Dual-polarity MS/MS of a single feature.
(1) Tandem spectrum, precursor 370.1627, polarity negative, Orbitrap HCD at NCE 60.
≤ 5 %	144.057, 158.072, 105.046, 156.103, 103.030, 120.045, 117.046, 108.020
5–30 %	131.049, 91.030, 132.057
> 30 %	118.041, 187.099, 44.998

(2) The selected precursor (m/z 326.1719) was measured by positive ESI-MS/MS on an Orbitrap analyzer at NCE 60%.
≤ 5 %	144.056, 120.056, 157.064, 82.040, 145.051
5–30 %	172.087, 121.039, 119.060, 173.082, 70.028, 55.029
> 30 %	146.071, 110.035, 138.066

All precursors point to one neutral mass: 325.1645 from 370.1627 as [M+HCOO]-, 325.1646 from 326.1719 as [M+H]+.
FORMULA	C16H19N7O
FRAGMENTS	from the [M+H]+ precursor, 172.087 C10H10N3+; 146.071 C8H8N3+; 138.066 C6H8N3O+; 121.039 C6H5N2O+; 110.035 C4H4N3O+
SMILES	CCn1cc(NC(=O)N2CCN(c3ccc(C#N)cn3)CC2)cn1
NAME	4-(5-cyanopyridin-2-yl)-N-(1-ethyl-1H-pyrazol-4-yl)piperazine-1-carboxamide
